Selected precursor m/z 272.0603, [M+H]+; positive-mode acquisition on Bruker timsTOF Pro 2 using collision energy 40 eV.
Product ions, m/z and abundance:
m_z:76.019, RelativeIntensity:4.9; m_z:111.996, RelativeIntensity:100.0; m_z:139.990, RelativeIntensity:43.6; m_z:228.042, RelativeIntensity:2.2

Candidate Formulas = C11H11ClFN3O2 (+2.4 ppm), C10H14N3O2PS (-5.2 ppm), C6H12Cl2FN7 (+5.5 ppm); 32 CHNOPSFCl formulas within 10 ppm
Formula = C11H11ClFN3O2
Smiles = NC(=O)C1CC(F)CN1C(=O)c1ccc(Cl)cn1
Name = (2S,4R)-1-(5-chloropyridine-2-carbonyl)-4-fluoropyrrolidine-2-carboxamide
